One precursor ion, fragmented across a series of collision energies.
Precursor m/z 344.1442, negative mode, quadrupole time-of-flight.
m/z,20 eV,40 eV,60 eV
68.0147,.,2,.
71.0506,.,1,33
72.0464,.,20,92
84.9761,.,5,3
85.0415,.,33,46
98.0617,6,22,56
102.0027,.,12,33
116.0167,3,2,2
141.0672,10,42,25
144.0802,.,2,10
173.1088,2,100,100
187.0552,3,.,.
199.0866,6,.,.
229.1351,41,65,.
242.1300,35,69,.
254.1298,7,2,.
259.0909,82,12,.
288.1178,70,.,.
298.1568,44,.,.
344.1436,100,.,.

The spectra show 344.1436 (C18H22N3O2S-) as the strongest signal at low energy, with 173.1088 (C11H13N2-) taking its place at high energy.
Adduct	[M-H]-
Fragments	298.1568 C17H20N3O2-; 288.1178 C15H18N3OS-; 259.0909 C14H15N2OS-; 242.1300 C14H16N3O-; 229.1351 C14H17N2O-; 173.1088 C11H13N2-; 141.0672 C6H9N2O2-; 102.0027 C3H4NOS-
Formula	C18H23N3O2S
Name	N-[2-(6-methyl-1H-indol-3-yl)ethyl]-3-propanoyl-1,3-thiazolidine-4-carboxamide
Smiles	CCC(=O)N1CSCC1C(=O)NCCc1c[nH]c2cc(C)ccc12
